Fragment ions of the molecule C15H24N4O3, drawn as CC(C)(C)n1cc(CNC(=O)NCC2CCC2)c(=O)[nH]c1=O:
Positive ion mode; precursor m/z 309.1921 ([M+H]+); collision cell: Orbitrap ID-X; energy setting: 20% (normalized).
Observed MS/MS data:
<pre>
[125.0344,453]
[142.0610,92]
[181.0971,999]
[198.1236,96]
</pre>
